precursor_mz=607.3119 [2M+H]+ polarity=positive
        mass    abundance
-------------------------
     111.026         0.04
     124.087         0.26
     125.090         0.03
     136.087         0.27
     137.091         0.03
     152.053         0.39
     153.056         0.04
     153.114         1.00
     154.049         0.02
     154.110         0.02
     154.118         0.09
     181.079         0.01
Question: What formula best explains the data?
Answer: C15H21N5S
Question: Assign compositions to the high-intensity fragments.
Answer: 153.114 C7H13N4+, 152.053 C8H10NS+, 136.087 C7H10N3+, 124.087 C6H10N3+, 111.026 C6H7S+
Question: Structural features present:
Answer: secondary amine, thiazole
Question: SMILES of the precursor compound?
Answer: Cc1nc2c(s1)C(NCc1nnc3n1CCCC3)CCC2
Question: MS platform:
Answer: Bruker timsTOF Pro 2
Question: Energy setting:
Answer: 60 eV
Question: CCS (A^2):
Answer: 239.2
